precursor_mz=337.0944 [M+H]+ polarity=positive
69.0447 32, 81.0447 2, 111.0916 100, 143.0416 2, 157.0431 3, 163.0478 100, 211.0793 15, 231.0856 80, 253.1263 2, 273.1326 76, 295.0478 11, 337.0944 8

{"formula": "C12H15F3N4O2S", "neutral_losses": "C3H6 (propene) to 295.0478", "smiles": "CC(C)n1ccnc1S(=O)(=O)Cc1cc(C(F)(F)F)nn1C", "instrument": "Orbitrap ID-X", "collision_energy": "NCE 20"}
